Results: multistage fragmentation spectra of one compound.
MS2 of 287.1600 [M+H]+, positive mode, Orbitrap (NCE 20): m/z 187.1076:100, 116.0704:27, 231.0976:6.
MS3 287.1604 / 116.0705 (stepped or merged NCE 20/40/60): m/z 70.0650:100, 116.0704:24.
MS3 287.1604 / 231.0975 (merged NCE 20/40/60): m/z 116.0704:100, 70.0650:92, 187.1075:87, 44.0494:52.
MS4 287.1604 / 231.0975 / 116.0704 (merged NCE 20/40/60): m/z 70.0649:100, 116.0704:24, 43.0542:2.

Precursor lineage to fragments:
C13H23N2O5+, minus C8H13NO3 gives C5H10NO2+
C13H23N2O5+, minus C4H8 gives C9H15N2O5+, minus C4H5NO3 gives C5H10NO2+
Formula: C13H22N2O5
Smiles: CC(NC(=O)OC(C)(C)C)C(=O)N1CCCC1C(=O)O
Name: Boc-ala-pro-oh
